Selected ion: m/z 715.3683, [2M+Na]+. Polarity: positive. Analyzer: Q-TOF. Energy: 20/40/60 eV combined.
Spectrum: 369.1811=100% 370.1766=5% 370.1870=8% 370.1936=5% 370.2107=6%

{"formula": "C19H26N2O4"}
